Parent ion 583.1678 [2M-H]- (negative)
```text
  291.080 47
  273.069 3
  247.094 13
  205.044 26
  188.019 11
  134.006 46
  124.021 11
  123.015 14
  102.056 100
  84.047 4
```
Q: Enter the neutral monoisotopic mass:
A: 292.0882
Q: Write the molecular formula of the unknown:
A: C14H16N2O3S
Q: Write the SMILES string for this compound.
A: O=C(O)CCCNC(=O)CCc1nc2ccccc2s1
Q: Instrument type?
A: Bruker timsTOF Pro 2
Q: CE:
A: 60 eV
Q: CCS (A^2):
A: 233.8
